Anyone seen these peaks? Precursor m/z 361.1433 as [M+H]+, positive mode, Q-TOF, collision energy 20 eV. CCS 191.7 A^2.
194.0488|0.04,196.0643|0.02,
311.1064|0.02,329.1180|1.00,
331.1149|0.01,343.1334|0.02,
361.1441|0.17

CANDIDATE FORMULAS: C18H21ClN4O2 (+2.0 ppm), C12H22F2N2O8 (+4.4 ppm), C13H23F3N2O4S (+8.2 ppm), C12H20N6O7 (-9.2 ppm); 94 CHNOPSFCl formulas within 10 ppm
FORMULA: C18H21ClN4O2
SMILES: C(=O)(Nc1cccc(COC)c1)c1nc(N2CCCCC2)ncc1Cl
